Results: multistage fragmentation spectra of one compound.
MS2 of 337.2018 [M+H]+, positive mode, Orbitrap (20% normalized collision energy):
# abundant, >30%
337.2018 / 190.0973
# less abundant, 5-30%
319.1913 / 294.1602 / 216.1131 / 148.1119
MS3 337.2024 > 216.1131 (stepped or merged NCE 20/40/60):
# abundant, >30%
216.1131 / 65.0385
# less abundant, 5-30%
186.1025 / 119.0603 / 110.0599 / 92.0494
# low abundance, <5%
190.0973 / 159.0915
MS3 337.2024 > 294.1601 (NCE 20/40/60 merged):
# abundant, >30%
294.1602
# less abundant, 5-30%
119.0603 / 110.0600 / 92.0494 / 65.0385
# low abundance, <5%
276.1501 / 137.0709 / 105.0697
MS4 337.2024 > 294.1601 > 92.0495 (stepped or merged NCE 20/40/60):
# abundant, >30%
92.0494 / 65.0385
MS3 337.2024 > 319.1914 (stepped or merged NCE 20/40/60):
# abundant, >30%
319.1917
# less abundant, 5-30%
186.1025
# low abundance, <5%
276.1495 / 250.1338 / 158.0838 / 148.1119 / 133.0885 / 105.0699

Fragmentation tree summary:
C20H25N4O+ -(C8H11N)-> C12H14N3O+
C20H25N4O+ -(C2H5N)-> C18H20N3O+
C20H25N4O+ -(H2O)-> C20H23N4+
Formula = C20H24N4O
Smiles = C(=O)(c1cc(C2CC2)ncn1)N1CCN(c2cc(C)ccc2C)CC1
